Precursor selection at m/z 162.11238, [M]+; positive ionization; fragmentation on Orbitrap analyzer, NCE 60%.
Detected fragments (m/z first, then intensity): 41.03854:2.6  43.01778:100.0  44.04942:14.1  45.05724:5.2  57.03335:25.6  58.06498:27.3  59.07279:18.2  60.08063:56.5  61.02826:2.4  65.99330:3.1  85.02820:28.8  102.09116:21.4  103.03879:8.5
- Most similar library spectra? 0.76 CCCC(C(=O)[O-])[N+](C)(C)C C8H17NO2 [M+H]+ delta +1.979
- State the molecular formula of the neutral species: C7H16NO3+
- How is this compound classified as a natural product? Fatty acids; Fatty esters; Fatty acyl carnitines
- Groups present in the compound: carboxylic acid, alcohol, quaternary ammonium
- Top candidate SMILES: C[N+](C)(C)CC(O)CC(=O)O
- Identified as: L-carnitine
- Occurrence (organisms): Homo sapiens, Caenorhabditis elegans
